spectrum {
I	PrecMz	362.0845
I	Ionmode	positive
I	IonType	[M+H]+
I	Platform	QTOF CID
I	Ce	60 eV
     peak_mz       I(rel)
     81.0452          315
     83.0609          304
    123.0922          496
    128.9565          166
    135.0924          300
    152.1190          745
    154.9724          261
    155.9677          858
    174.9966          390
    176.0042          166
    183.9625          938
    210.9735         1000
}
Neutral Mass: 361.0764
Candidate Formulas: C16H16ClN5OS (+2.3 ppm), C15H13FN5O3P (+8.9 ppm), C24H11NO3 (+9.2 ppm), C9H21FN5O3PS2 (-9.8 ppm); 114 CHNOPSFCl formulas within 10 ppm
Formula: C16H16ClN5OS
Precursor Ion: C16H17ClN5OS+
Fragments: 210.9735 C8H4ClN2OS+; 174.9966 C8H3N2OS+; 152.1190 C8H14N3+; 135.0924 C8H11N2+; 123.0922 C7H11N2+; 83.0609 C4H7N2+; 81.0452 C4H5N2+
Smiles: O=C(c1c[nH]nc1-c1ccc(Cl)s1)N1CCCC(c2ccn[nH]2)C1
Name: 1-[3-(5-chlorothiophen-2-yl)-1H-pyrazole-4-carbonyl]-3-(1H-pyrazol-5-yl)piperidine
